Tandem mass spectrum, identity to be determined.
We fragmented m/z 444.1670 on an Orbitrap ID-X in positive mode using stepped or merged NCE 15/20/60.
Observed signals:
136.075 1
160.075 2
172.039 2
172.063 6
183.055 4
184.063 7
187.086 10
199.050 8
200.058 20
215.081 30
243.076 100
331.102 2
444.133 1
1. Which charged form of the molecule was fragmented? [M+H]+
2. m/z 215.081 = C12H11N2O2+
3. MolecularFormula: C24H21N5O4
4. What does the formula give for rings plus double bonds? 17
5. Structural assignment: COc1ccccc1-c1ccc(=O)n(CC(=O)Nc2ccccc2-c2ccc(=O)n(C)n2)n1
